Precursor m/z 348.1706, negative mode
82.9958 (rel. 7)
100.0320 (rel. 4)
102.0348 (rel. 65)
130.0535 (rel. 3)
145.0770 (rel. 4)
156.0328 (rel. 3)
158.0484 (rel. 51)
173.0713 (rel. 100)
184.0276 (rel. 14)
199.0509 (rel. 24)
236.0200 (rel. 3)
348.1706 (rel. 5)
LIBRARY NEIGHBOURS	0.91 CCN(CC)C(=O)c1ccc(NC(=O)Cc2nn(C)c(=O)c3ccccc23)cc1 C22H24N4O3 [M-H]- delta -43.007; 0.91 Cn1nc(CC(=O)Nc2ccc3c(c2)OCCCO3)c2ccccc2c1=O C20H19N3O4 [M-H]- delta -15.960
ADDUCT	[M-H]-
CANDIDATE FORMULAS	C21H23N3O2 (-3.3 ppm), C13H25ClFN7O (-4.1 ppm), C17H19N9 (+4.4 ppm), C13H24FN5O5 (+5.0 ppm); 20 CHNOPSFCl formulas within 5 ppm
FORMULA	C21H23N3O2
SMILES	CCCCc1ccc(NC(=O)Cc2nn(C)c(=O)c3ccccc23)cc1
INSTRUMENT	Orbitrap ID-X, MSn scans merged into one pseudo-MS2
COLLISION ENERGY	merged NCE 20/30/40/60
